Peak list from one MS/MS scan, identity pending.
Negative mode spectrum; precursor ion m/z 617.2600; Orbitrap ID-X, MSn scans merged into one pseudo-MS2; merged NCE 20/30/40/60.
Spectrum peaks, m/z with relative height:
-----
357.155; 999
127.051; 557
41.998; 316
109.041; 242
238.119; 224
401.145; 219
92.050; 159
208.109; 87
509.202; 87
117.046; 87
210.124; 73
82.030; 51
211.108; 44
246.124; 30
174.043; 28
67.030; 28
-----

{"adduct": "[M-H]-", "neutral_mass": "618.2690", "precursor_ion": "C33H37N4O8-", "fragments": "401.145 C19H21N4O6-; 127.051 C5H7N2O2-; 109.041 C5H5N2O-; 92.050 C6H6N-; 41.998 CNO-", "diagnostic_ions": "41.998 = cyanate", "formula": "C33H38N4O8", "rdbe": "17", "groups": "carboxylic acid; amide; carbamate; benzene ring", "smiles": "O=C(CCC(NC(=O)OCc1ccccc1)C(=O)O)NCCCCC(NC(=O)OCc1ccccc1)C(=O)Nc1ccccc1"}
